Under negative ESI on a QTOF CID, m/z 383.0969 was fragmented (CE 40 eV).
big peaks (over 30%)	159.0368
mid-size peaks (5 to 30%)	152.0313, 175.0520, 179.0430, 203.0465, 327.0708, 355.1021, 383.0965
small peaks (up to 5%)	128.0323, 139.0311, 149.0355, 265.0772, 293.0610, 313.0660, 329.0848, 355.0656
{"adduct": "[M-H]-", "candidate_formulas": "C10H23ClF2N4O5S (-1.0 ppm), C19H14F2N4O3 (+2.0 ppm), C11H24ClF3N4OS2 (+2.5 ppm), C11H18F6N4O2S (-3.4 ppm); 165 CHNOPSFCl formulas within 10 ppm", "formula": "C19H14F2N4O3", "fragments": "355.1021 C18H13F2N4O2-, 329.0848 C19H10FN4O-, 327.0708 C16H9F2N4O2-, 203.0465 C10H7N2O3-, 179.0430 C9H5F2N2-, 159.0368 C9H4FN2-", "smiles": "CC1Oc2ccc(NC(=O)c3ccn(-c4ccc(F)cc4F)n3)cc2NC1=O", "name": "1-(2,4-difluorophenyl)-N-(2-methyl-3-oxo-3,4-dihydro-2H-1,4-benzoxazin-6-yl)-1H-pyrazole-3-carboxamide"}
